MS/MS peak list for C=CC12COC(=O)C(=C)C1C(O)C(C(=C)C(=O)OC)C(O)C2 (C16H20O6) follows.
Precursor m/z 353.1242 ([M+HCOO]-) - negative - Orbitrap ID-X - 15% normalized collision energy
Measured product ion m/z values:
44.998 / 100 <CHO2->
191.056 / 17
